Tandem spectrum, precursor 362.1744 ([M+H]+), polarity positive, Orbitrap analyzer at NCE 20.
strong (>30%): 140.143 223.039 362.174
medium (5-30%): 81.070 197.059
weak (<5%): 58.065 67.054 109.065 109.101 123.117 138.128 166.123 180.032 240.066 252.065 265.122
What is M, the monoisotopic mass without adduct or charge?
361.1669
Which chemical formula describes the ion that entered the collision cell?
C18H25ClN5O+
Fragment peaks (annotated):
223.039 C9H8ClN4O+; 197.059 C8H10ClN4+; 166.123 C10H16NO+; 140.143 C9H18N+; 81.070 C6H9+
Label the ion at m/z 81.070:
C6H9+
Precursor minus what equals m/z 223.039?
C9H17N
Predicted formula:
C18H24ClN5O
IHD?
9
Groups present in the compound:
urea, pyrazole, pyrimidine, aryl chloride
Structure, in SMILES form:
C(Cc1cnc2c(Cl)cnn2c1)NC(=O)N1CC(C2CCCCC2)C1
